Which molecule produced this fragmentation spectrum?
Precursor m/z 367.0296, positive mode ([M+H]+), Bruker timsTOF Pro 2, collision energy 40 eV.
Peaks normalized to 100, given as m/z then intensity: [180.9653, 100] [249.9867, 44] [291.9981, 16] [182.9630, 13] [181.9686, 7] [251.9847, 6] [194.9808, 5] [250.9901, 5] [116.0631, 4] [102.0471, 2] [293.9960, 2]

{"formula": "C15H15BrN2O4", "smiles": "Cc1nc(CCC(=O)NCC(=O)O)oc1-c1ccc(Br)cc1", "name": "2-{3-[5-(4-bromophenyl)-4-methyl-1,3-oxazol-2-yl]propanamido}acetic acid"}
